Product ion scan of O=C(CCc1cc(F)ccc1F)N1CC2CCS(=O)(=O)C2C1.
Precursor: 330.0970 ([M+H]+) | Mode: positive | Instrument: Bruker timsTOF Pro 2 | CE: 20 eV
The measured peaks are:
- STRONG (> 30 %): 162.059 [C6H12NO2S+],330.098 [C15H18F2NO3S+]
- MEDIUM (5–30 %): 141.052 [C8H7F2+],169.047 [C9H7F2O+]
